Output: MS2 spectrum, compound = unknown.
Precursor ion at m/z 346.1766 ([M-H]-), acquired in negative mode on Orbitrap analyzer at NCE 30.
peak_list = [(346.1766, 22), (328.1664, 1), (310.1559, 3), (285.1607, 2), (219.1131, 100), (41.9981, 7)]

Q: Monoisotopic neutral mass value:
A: 347.1845
Q: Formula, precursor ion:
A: C18H24N3O4-
Q: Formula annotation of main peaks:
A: 310.1559 C18H20N3O2-; 219.1131 C12H15N2O2-; 41.9981 CNO-
Q: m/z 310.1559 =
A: C18H20N3O2-
Q: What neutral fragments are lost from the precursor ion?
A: H4O2 (two waters) to 310.1559
Q: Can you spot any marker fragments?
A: 41.9981 = cyanate
Q: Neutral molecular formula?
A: C18H25N3O4
Q: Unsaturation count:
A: 8
Q: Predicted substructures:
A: amide; alcohol; pyridine; piperidine
Q: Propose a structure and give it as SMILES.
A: NC(=O)C1(O)CCN(C(=O)c2ccnc(OC3CCCCC3)c2)CC1
Q: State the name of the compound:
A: 1-[2-(cyclohexyloxy)pyridine-4-carbonyl]-4-hydroxypiperidine-4-carboxamide
